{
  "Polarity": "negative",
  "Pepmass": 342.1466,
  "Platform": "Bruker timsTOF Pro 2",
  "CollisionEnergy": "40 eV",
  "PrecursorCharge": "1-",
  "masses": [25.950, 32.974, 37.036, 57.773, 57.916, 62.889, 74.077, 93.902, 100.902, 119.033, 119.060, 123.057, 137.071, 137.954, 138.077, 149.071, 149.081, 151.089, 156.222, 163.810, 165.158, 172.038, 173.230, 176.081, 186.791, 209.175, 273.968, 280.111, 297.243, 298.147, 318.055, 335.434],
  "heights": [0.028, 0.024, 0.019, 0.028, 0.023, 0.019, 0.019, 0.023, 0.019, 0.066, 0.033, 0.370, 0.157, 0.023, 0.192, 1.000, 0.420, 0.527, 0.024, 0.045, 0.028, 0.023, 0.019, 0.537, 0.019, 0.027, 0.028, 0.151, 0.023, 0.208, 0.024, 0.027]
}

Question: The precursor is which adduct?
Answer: [M-H]-
Question: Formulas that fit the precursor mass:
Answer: C18H21N3O4 (+2.0 ppm), C15H28ClF2NOS (-2.7 ppm), C16H20F3N3O2 (+9.1 ppm); 50 CHNOPSFCl formulas within 10 ppm
Question: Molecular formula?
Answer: C18H21N3O4
Question: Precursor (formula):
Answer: C18H20N3O4-
Question: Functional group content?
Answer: carboxylic acid; methoxy; tertiary amine; benzene ring; pyrimidine
Question: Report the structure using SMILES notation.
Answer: COCc1ncc2c(n1)CCN(C(C(=O)O)c1cccc(OC)c1)C2
